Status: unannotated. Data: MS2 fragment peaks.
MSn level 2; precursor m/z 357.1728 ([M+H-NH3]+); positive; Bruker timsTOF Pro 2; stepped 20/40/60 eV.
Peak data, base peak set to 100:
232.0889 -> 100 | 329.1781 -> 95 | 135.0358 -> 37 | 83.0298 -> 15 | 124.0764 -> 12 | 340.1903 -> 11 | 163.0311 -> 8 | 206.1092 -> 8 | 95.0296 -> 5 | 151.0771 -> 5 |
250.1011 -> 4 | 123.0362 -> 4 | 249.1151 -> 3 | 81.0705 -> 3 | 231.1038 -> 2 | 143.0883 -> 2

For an [M+H-NH3]+ ion, the uncharged species has mass 357.1728 + 16.0193 = 373.1921 Da.
How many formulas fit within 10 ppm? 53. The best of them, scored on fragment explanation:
C20H28N3O2P +0.4 ppm, 90%
C19H24FN5O2 +1.8 ppm, 97%
C17H29FN3O3P -2.6 ppm, 97%
C14H27N7O3S +6.6 ppm, 89%
Candidate C19H24FN5O2 preferred (+1.8 ppm, RDBE 10); candidates such as C17H29FN3O3P achieve the same coverage only with more heteroatom kinds.
Main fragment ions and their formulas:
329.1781 C18H22FN4O+, loss of carbon monoxide (CO)
249.1151 C12H14FN4O+, loss of C7H8O
232.0889 C12H11FN3O+, loss of C7H11NO
206.1092 C11H13FN3+, loss of C8H9NO2
95.0296 C6H4F+, loss of C13H18N4O2
Which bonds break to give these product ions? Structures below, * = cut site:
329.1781 *C1(NC(=O)c2nc(CCC)n(-c3ccccc3F)n2)CCCCC1
249.1151 *NC(=O)c1nc(CCC)n(-c2ccccc2F)n1
232.0889 *C(=O)c1nc(CCC)n(-c2ccccc2F)n1
206.1092 *c1nc(CCC)n(-c2ccccc2F)n1
We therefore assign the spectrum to CCCc1nc(C(=O)NC2(C(N)=O)CCCCC2)nn1-c1ccccc1F, a compound of formula C19H24FN5O2.
